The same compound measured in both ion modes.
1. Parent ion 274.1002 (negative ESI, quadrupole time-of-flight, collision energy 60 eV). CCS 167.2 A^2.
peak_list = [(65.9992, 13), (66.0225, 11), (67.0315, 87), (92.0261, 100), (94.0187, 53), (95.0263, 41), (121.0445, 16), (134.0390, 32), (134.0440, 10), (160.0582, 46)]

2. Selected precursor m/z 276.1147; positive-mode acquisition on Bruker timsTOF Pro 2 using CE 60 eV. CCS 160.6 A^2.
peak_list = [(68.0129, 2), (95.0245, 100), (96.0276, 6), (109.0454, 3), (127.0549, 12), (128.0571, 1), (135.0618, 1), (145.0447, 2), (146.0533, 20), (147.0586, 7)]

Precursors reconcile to 275.1075 from 274.1002 as [M-H]-, 275.1074 from 276.1147 as [M+H]+.
1. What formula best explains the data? C14H14FN3O2
2. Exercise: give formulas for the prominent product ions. from the [M-H]- precursor, 160.0582 C10H7FN-, 121.0445 C8H6F-, 66.0225 C3H2N2-
3. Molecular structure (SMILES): C1(c2ccc(F)cc2)CC(O)CN1C(=O)c1cn[nH]c1
